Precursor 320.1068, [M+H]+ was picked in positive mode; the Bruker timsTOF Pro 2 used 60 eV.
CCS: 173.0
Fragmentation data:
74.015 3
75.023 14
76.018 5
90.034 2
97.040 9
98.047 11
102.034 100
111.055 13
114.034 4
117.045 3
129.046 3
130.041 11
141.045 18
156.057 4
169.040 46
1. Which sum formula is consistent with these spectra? C15H17N3O3S
2. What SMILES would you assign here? Cc1cc(N(CC(C)C)S(=O)(=O)c2cccc(C#N)c2)no1
